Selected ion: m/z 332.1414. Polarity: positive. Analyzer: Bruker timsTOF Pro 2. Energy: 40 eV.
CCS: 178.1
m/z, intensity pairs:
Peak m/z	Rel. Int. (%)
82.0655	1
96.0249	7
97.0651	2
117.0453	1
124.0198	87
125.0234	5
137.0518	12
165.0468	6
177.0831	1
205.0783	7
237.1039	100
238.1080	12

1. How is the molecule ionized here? [M+H]+
2. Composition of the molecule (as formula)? C17H18FN3O3
3. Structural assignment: COC1CC(COc2cccnc2)N(C(=O)c2ccncc2F)C1
4. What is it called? 3-fluoro-4-[(2S,4R)-4-methoxy-2-[(pyridin-3-yloxy)methyl]pyrrolidine-1-carbonyl]pyridine
